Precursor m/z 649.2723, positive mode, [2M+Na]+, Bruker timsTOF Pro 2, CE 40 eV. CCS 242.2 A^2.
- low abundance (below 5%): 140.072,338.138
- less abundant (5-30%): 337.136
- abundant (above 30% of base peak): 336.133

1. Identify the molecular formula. C17H19N3O3
2. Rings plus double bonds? 10
3. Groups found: amide, methoxy, benzene ring, pyridine, pyrrolidine
4. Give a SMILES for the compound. COC1CC(C(N)=O)N(C(=O)c2cccc3ccc(C)nc23)C1
